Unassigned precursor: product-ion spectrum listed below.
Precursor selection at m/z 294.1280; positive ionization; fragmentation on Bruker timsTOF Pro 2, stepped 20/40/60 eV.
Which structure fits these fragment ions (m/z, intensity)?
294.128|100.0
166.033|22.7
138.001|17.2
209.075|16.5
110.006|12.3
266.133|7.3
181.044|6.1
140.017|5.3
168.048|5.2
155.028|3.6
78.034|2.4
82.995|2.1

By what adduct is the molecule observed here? [M+H]+
Top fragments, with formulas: 266.133 C13H20N3OS+, 209.075 C10H13N2OS+, 166.033 C8H8NOS+, 138.001 C6H4NOS+, 110.006 C5H4NS+
Best-fit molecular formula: C14H19N3O2S
Q: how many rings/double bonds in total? 7
Structure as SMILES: CCSc1ccc(C(=O)N2CCNC(=O)C2(C)C)cn1
Compound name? 4-[6-(ethylsulfanyl)pyridine-3-carbonyl]-3,3-dimethylpiperazin-2-one
